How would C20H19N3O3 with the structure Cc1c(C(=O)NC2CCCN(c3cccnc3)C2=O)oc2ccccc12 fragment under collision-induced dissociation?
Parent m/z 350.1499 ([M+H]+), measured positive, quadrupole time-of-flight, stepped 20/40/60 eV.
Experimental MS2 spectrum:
<pre>
	103.055|81 <C8H7+>
	105.046|32 <C6H5N2+>
	147.092|371 <C9H11N2+>
	159.045|474 <C10H7O2+>
	191.106|28
	218.093|31 <C11H12N3O2+>
	332.140|35 <C20H18N3O2+>
	350.151|1000 <C20H20N3O3+>
</pre>
